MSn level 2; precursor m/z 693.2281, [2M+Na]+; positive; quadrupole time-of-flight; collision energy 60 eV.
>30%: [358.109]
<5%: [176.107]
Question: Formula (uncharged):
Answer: C17H21NO4S
Question: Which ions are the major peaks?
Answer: 358.109 C17H21NNaO4S+
Question: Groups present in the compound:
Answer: methoxy, sulfonamide, benzene ring, furan
Question: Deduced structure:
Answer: O(C)C1CC(N(C)S(=O)(=O)c2cccc3ccoc23)C12CCC2
